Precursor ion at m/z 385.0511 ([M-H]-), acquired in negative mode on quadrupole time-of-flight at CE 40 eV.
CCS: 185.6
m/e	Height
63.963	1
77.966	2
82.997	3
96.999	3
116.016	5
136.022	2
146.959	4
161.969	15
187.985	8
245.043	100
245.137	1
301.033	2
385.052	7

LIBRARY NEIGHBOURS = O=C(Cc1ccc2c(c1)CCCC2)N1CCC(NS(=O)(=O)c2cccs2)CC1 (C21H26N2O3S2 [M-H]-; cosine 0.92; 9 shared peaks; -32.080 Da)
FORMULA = C13H17F3N2O4S2
SMILES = O=C(COCC(F)(F)F)N1CCC(NS(=O)(=O)c2cccs2)CC1
